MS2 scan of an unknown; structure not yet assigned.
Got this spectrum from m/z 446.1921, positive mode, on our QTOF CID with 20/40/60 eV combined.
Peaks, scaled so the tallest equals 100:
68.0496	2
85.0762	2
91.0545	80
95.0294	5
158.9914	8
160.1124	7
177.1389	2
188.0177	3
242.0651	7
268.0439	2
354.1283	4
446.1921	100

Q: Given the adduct [M+H]+, what is the neutral mass? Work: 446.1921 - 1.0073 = 445.1848 Da.
formula_candidates=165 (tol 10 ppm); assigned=C23H28FN3O3S; error=+2.9 ppm; rdbe=11
Sub-formulas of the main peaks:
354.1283 C16H21FN3O3S+, loss of toluene (C7H8)
242.0651 C11H13FNO2S+, loss of C12H16N2O
188.0177 C7H7FNO2S+, loss of C16H22N2O
160.1124 C11H14N+, loss of C12H15FN2O3S
158.9914 C6H4FO2S+, loss of C17H25N3O
95.0294 C6H4F+, loss of C17H25N3O3S
91.0545 C7H7+, loss of C16H22FN3O3S; benzyl/tropylium
Putative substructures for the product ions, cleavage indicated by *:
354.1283 *N1CCC(NC(=O)C2CCCN(S(=O)(=O)c3ccc(F)cc3)C2)C1
242.0651 *C1CCCN(S(=O)(=O)c2ccc(F)cc2)C1
160.1124 *C1CCN(Cc2ccccc2)C1
158.9914 *S(=O)(=O)c1ccc(F)cc1
Everything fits O=C(NC1CCN(Cc2ccccc2)C1)C1CCCN(S(=O)(=O)c2ccc(F)cc2)C1, a C23H28FN3O3S molecule.
